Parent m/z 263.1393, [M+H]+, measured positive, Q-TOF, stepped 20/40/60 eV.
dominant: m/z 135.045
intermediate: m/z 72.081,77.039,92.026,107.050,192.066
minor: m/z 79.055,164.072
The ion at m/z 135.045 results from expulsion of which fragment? C6H12N2O
From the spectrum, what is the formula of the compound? C14H18N2O3
Annotation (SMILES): COc1ccc(C(=O)NCC(=O)N2CCCC2)cc1
